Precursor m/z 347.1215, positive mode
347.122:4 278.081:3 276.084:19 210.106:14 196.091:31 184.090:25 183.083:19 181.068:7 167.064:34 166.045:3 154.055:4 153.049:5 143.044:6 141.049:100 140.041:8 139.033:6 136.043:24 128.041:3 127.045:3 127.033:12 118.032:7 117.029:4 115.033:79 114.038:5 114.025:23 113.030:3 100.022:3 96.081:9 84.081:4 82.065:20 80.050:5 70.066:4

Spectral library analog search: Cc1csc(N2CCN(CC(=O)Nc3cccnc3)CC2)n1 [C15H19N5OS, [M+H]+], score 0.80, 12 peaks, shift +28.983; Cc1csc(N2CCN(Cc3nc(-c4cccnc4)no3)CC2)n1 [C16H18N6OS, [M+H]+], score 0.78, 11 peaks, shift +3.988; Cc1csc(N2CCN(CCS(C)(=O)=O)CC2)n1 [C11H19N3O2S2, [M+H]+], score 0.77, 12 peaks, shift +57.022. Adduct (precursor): [M+H]+. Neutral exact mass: 346.1133. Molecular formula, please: C13H22N4O3S2. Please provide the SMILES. Cc1csc(N2CCN(CCS(=O)(=O)CCC(N)=O)CC2)n1. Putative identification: 3-{2-[4-(4-methyl-1,3-thiazol-2-yl)piperazin-1-yl]ethanesulfonyl}propanamide. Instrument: Bruker timsTOF Pro 2. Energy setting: 40 eV. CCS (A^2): 176.2.
